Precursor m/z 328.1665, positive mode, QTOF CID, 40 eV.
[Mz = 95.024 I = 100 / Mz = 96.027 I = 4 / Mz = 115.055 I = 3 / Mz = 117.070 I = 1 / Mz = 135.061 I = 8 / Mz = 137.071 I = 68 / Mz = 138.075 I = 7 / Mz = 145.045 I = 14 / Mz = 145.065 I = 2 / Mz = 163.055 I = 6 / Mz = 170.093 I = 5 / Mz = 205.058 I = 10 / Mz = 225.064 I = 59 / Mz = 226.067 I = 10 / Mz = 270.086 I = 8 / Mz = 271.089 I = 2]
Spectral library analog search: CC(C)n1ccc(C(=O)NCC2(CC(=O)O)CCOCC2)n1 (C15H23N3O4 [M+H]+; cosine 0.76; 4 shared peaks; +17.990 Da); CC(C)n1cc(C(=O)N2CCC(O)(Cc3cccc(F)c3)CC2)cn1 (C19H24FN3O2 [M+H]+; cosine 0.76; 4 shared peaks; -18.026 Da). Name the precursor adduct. [M+H]+. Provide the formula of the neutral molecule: C18H21N3O3. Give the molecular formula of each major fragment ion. 270.086 C14H12N3O3+, 137.071 C7H9N2O+, 95.024 C4H3N2O+. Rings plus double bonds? 10. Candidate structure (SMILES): n1(C(C)C)ccc(C(=O)N2CC(C(=O)O)C(c3ccccc3)C2)n1. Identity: (3S,4R)-4-phenyl-1-[1-(propan-2-yl)-1H-pyrazole-3-carbonyl]pyrrolidine-3-carboxylic acid.
